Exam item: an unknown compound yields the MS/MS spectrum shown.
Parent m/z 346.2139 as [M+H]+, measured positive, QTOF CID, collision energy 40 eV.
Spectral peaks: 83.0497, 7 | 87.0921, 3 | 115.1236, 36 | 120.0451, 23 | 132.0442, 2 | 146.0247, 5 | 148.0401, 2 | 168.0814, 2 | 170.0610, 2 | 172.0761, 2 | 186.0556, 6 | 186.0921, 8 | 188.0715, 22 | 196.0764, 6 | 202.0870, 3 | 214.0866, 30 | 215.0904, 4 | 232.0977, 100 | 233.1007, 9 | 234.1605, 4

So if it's [M+H]+, the molecule itself is 346.2139 - 1.0073 = 345.2066 Da.
Neutral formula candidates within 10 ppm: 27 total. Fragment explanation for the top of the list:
C12H27N9OS +2.0 ppm, 88%
C19H27N3O3 +4.0 ppm, 93%
C9H25F2N9O3 +5.2 ppm, 78%
Most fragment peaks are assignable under C19H27N3O3, so it is kept (+4.0 ppm, RDBE 8).
Subformula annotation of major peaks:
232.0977 C13H14NO3+, loss of C6H14N2
214.0866 C13H12NO2+, loss of C6H16N2O
188.0715 C11H10NO2+, loss of C8H18N2O
120.0451 C7H6NO+, loss of C12H22N2O2
115.1236 C6H15N2+, loss of C13H13NO3
Output: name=N-[2-(4-methyl-1,4-diazepane-1-carbonyl)phenyl]oxane-4-carboxamide; formula=C19H27N3O3; smiles=CN1CCCN(C(=O)c2ccccc2NC(=O)C2CCOCC2)CC1
